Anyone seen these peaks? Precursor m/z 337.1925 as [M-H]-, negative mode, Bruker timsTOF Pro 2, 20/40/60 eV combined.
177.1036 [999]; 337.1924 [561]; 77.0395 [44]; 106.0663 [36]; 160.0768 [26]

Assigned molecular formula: C21H26N2O2
MS2 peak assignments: 177.1036 C10H13N2O-; 106.0663 C7H8N-; 77.0395 C6H5-
Structural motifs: amide, benzene ring
Structural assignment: CCc1ccc(CCC(=O)NC(C)C(=O)NCc2ccccc2)cc1
Q: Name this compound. N-benzyl-2-[3-(4-ethylphenyl)propanamido]propanamide
